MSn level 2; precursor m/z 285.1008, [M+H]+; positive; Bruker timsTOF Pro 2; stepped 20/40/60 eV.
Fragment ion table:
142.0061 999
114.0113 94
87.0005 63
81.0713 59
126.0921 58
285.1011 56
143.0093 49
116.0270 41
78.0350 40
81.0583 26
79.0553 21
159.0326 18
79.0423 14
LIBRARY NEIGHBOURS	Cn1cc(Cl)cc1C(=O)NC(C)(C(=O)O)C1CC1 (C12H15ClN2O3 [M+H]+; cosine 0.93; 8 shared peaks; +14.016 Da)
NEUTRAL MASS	284.0928
FORMULA	C13H17ClN2O3
FRAGMENTS	142.0061 C6H5ClNO+; 114.0113 C5H5ClN+; 81.0713 C6H9+
SMILES	Cn1cc(Cl)cc1C(=O)NC1CCC(C(=O)O)CC1
